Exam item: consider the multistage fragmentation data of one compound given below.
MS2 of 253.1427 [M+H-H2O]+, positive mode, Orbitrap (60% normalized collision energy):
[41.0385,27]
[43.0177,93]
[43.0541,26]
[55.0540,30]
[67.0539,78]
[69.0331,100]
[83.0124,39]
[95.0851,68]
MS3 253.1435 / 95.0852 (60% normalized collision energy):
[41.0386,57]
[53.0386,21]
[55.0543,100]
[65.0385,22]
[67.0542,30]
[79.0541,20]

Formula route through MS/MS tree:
C14H21O4+, minus C7H10O4 gives C7H11+
Question: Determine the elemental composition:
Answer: C14H22O5
Question: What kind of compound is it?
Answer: Organoheterocyclic compounds > Pyrans > Pyranones and derivatives
Question: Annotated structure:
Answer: Cc1c(O)cc(CC(O)C(C)C(O)C(C)C)oc1=O
